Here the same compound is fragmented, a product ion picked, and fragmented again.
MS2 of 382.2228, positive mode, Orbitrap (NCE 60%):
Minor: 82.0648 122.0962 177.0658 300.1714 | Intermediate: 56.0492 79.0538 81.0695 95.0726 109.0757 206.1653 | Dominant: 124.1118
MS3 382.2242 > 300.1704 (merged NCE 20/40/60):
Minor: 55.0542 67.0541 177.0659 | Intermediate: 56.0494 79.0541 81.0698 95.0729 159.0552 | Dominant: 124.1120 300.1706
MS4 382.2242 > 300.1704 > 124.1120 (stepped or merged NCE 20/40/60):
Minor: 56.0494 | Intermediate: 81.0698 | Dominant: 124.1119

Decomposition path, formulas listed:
C21H28N5O2+ -(C4H6N2)-> C17H22N3O2+ -(C9H8N2O2)-> C8H14N+
{"adduct": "[M+H]+", "formula": "C21H27N5O2", "smiles": "COc1ccc2c(=O)n(CC3CCN(CCn4cc(C)cn4)CC3)cnc2c1"}
